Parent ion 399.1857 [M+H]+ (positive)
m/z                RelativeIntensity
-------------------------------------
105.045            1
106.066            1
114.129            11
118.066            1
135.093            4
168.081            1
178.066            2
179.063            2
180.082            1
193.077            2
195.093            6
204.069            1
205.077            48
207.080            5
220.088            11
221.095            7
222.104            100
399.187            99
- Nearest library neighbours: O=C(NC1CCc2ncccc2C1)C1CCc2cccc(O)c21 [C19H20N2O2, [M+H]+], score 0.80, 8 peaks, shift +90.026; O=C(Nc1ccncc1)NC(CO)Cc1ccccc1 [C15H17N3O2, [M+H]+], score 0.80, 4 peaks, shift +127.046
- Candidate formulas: C21H26N4O2S (+2.0 ppm), C14H29ClFN6O2P (+5.5 ppm), C15H28ClF5N2O2 (+6.2 ppm), C17H30Cl2F2N4 (-7.9 ppm); 102 CHNOPSFCl formulas within 10 ppm
- Which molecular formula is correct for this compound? C21H26N4O2S
- Which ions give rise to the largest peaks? 135.093 C8H11N2+; 114.129 C7H16N+
- Which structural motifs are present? tertiary amine; aniline nitrogen; sulfonamide; benzene ring; pyridine
- What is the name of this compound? N-(2-{[cyclohexyl(methyl)amino]methyl}phenyl)-1H-pyrrolo[2,3-b]pyridine-3-sulfonamide
- Report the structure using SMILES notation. CN(Cc1ccccc1NS(=O)(=O)c1c[nH]c2ncccc12)C1CCCCC1
- MS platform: Bruker timsTOF Pro 2
- Collision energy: stepped 20/40/60 eV
- CCS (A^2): 191.0
